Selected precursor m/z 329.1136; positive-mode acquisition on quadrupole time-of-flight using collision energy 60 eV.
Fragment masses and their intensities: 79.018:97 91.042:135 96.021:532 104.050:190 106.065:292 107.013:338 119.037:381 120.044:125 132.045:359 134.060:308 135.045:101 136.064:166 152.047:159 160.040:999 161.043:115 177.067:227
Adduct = [M+H]+
Formula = C17H16N2O5
Smiles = O1CCOc2ccc(OCC(=O)Nc3ccc(C(N)=O)cc3)cc21
